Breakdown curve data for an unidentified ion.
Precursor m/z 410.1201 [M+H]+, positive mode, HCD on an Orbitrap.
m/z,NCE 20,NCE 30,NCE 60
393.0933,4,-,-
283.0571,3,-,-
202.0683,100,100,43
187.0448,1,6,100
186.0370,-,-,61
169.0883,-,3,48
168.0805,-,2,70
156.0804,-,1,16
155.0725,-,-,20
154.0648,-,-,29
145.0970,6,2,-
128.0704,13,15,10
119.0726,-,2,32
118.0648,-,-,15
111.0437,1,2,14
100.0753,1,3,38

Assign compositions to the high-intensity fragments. 168.0805 C12H10N+, 128.0704 C6H10NO2+, 119.0726 C8H9N+, 118.0648 C8H8N+, 111.0437 C6H7O2+, 100.0753 C5H10NO+. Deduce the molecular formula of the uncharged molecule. C18H23N3O4S2. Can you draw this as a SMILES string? CC(NC(=O)CCCCC(N)=O)c1ccccc1NS(=O)(=O)c1cccs1.
